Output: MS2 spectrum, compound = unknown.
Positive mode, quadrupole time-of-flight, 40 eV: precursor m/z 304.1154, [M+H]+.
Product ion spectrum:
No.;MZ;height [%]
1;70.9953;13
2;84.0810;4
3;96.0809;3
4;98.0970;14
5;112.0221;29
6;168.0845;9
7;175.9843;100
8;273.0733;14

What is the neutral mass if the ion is [M+H]+? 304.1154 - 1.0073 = 303.1081 Da.
Elemental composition C12H21N3O2S2 (+2.0 ppm, RDBE 4), picked from 41 formulas within 10 ppm.
Diagnostic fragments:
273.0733 C11H17N2O2S2+, loss of methylamine (CH5N)
175.9843 C5H6NO2S2+, loss of C7H16N2
112.0221 C5H6NS+, loss of C7H16N2O2S
98.0970 C6H12N+, loss of C6H10N2O2S2
96.0809 C6H10N+, loss of C6H12N2O2S2
84.0810 C5H10N+, loss of C7H12N2O2S2; tetrahydropyridinium (piperidine type)
Bond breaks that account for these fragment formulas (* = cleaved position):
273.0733 *CC1CCN(S(=O)(=O)c2sc(C)nc2C)CC1
175.9843 *S(=O)(=O)c1sc(C)nc1C
112.0221 *c1sc(C)nc1C
96.0809 *CC1CCN(*)CC1
Assigned: ({1-[(2,4-dimethyl-1,3-thiazol-5-yl)sulfonyl]piperidin-4-yl}methyl)(methyl)amine / C12H21N3O2S2 / CNCC1CCN(S(=O)(=O)c2sc(C)nc2C)CC1
